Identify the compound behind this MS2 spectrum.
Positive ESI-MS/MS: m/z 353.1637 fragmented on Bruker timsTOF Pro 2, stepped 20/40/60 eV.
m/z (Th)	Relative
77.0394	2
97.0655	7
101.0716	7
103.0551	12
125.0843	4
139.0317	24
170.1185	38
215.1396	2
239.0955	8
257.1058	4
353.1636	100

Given [M+H]+, one obtains M = 353.1637 - 1.0073 = 352.1564 Da.
Formula: C18H25ClN2O3, +3.0 ppm, RDBE 7 (one of 59 candidates at 10 ppm).
MS2 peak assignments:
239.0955 C12H16ClN2O+, loss of C6H10O2
170.1185 C9H16NO2+, loss of C9H10ClNO
139.0317 C8H8Cl+, loss of C10H18N2O3
125.0843 C7H11NO+, loss of C11H15ClNO2
103.0551 C8H7+, loss of C10H19ClN2O3
101.0716 C4H9N2O+, loss of C14H17ClO2
97.0655 C6H9O+, loss of C12H17ClN2O2
Proposed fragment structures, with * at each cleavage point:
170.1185 *CN1CCOC2(CCOCC2)C1
139.0317 *C(C)c1ccccc1Cl
103.0551 *c1ccccc1C(*)C
97.0655 *CC1(*)CCOCC1
Final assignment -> N-[1-(2-chlorophenyl)ethyl]-2-{1,9-dioxa-4-azaspiro[5.5]undecan-4-yl}acetamide, C18H25ClN2O3, Clc1ccccc1C(C)NC(=O)CN1CCOC2(CCOCC2)C1
